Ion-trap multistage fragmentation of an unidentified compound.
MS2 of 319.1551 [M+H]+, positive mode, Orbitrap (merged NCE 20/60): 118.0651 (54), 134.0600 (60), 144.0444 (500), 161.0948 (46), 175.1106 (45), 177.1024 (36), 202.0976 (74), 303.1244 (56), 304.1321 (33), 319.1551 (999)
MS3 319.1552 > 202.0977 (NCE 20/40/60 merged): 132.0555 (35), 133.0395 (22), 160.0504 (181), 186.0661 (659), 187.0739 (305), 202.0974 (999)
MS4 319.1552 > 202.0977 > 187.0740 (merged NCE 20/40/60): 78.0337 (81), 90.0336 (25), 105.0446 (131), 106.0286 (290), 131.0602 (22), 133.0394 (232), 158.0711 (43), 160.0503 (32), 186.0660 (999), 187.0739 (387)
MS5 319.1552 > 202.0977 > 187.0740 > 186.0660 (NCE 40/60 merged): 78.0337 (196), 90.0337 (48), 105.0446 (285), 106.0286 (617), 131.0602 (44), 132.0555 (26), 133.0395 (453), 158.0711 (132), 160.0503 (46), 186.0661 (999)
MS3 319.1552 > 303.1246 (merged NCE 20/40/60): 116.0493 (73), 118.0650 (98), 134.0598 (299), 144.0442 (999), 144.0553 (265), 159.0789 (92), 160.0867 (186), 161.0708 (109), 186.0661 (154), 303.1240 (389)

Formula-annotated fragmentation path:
C19H19N4O+ -(C8H7N)-> C11H12N3O+ -(CH3)-> C10H9N3O+ -(H)-> C10H8N3O+
C19H19N4O+ -(CH4)-> C18H15N4O+
Question: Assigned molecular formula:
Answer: C19H18N4O
Question: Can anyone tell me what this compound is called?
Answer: EiM08-38465
Question: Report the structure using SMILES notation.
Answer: CC(C)c1nc2ccc(NC(=O)c3cccc4[nH]ccc34)cc2[nH]1
